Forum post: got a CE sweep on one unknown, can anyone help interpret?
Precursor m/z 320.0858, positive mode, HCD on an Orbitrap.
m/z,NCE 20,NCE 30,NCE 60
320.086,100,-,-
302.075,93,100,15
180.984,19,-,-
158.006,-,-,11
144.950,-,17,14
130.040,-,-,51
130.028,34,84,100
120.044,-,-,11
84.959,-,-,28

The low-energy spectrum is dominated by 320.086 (C18H14N3OS+), the high-energy spectrum by 130.028 (C8H4NO+).
1. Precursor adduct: [M+H]+
2. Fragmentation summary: 302.075 C18H12N3S+, 158.006 C9H4NS+, 130.028 C8H4NO+, 120.044 C7H6NO+
3. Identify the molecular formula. C18H13N3OS
4. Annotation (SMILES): C(=O)(Nc1ccccc1-c1csc(C)n1)c1cccc(C#N)c1
